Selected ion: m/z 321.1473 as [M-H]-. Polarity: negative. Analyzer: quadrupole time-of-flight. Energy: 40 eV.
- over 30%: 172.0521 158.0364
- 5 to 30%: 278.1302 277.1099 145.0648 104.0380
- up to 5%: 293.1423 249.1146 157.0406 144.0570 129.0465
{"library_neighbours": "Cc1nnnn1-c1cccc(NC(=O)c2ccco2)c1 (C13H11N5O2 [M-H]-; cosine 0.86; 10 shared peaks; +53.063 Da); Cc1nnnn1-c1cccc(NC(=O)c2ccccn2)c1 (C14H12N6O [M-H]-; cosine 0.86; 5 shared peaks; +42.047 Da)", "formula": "C17H18N6O", "fragments": "144.0570 C8H6N3-; 104.0380 C6H4N2-", "groups": "amide, benzene ring, pyridine", "smiles": "Cc1nnnn1-c1cccc(NC(=O)c2cccc(C(C)C)n2)c1"}
